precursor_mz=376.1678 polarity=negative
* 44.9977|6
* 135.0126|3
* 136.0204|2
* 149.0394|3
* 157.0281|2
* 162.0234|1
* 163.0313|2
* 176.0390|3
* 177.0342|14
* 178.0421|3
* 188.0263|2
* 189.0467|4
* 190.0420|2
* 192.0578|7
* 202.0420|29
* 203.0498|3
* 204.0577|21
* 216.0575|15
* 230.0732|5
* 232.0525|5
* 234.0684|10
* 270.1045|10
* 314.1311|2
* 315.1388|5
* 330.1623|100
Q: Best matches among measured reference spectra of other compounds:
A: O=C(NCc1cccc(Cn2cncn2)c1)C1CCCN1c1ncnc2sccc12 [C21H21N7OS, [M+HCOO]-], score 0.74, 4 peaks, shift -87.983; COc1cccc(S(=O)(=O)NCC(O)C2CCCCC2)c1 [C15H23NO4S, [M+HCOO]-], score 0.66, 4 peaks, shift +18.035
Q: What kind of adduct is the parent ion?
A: [M+HCOO]-
Q: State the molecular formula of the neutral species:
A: C18H22FN3O2
Q: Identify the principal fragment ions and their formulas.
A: 330.1623 C18H21FN3O2-; 234.0684 C11H9FN3O2-; 216.0575 C11H7FN3O-; 204.0577 C10H7FN3O-; 202.0420 C10H5FN3O-
Q: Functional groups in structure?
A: methoxy; benzene ring; pyrimidine; aryl fluoride
Q: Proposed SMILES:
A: C1CCCC12CC(Nc1ncnc3c(F)c(OC)ccc13)CCO2
Q: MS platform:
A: Orbitrap ID-X, MSn scans merged into one pseudo-MS2
Q: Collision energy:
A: merged NCE 15/20/40/60
